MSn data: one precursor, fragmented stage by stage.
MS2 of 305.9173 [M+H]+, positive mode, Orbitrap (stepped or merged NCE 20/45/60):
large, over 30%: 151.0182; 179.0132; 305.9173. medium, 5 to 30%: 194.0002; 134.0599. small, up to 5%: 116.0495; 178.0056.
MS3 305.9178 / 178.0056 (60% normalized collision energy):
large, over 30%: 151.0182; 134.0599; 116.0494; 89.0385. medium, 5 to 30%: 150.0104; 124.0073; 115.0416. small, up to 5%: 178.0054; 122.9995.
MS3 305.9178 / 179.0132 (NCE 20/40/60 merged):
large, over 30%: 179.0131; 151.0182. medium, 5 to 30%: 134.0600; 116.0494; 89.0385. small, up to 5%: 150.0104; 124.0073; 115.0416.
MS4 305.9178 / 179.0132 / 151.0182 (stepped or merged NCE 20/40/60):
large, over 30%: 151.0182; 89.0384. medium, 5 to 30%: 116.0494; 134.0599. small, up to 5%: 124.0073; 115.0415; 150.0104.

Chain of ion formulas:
C9H6ClINO+, minus HI gives C9H5ClNO+
C9H6ClINO+, minus I gives C9H6ClNO+, minus CO gives C8H6ClN+
Q: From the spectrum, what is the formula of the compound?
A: C9H5ClINO
Q: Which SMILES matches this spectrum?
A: Oc1c(I)cc(Cl)c2cccnc12
Q: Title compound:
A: clioquinol
